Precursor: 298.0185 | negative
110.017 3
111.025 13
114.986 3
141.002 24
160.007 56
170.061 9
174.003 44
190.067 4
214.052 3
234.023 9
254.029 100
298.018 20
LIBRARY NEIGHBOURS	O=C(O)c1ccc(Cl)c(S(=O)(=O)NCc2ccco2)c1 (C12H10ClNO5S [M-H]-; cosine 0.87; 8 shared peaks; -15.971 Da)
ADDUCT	[M-H]-
CANDIDATE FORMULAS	C12H10FNO5S (-2.0 ppm), C6H13Cl2F2N3O4 (+2.2 ppm), C10H16Cl2NO3P (+4.3 ppm), C15H6FNO5 (+9.3 ppm); 56 CHNOPSFCl formulas within 10 ppm
FORMULA	C12H10FNO5S
FRAGMENTS	254.029 C11H9FNO3S-, 174.003 C6H5FNO2S-, 160.007 C5H6NO3S-
GROUPS	carboxylic acid; sulfonamide; benzene ring; furan; aryl fluoride
SMILES	O=C(O)c1ccc(F)c(S(=O)(=O)NCc2ccco2)c1
NAME	4-fluoro-3-{[(furan-2-yl)methyl]sulfamoyl}benzoic acid
INSTRUMENT	Bruker timsTOF Pro 2
COLLISION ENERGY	20 eV
CCS	222.3
